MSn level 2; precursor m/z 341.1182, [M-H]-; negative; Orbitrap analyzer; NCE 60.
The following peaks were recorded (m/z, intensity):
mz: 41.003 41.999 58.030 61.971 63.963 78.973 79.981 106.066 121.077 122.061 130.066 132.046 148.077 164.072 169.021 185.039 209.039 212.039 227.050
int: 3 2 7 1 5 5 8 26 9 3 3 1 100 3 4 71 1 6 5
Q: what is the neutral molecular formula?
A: C15H22N2O5S
Q: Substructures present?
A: carboxylic acid, amide, sulfonamide, benzene ring
Q: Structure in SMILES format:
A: c1(NC(C)=O)cc(S(=O)(=O)NC(CC(C)C)C(=O)O)ccc1C
Q: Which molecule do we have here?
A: 2-(3-acetamido-4-methylbenzenesulfonamido)-4-methylpentanoic acid
